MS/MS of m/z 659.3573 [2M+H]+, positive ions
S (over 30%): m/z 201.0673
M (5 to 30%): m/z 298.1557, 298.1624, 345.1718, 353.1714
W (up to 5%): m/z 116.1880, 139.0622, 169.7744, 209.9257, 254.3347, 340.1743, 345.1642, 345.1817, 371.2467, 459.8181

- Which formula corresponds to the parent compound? C18H23N3O3
- Which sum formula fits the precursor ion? C36H47N6O6+
- Annotated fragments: 298.1557 C17H20N3O2+, 201.0673 C11H9N2O2+
- rdbe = 9
- Annotated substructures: amide; methoxy; benzene ring; pyrazole
- Molecular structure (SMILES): COC1CCCN(C(=O)c2ccccc2Oc2cnn(C)c2)CC1
- Which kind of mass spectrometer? Bruker timsTOF Pro 2
- Energy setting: 60 eV
- CCS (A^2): 245.9
